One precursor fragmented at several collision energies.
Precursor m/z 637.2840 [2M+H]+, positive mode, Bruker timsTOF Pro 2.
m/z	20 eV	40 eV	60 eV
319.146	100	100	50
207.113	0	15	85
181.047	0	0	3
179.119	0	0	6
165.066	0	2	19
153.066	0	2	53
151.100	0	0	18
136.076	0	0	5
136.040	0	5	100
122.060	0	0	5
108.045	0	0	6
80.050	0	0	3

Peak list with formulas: 165.066 C8H9N2O2+; 153.066 C7H9N2O2+; 136.040 C7H6NO2+
Based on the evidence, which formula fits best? C17H19FN2O3
What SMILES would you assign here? c1cn(C)c(=O)cc1C(=O)NCC(CC)Oc1ccccc1F
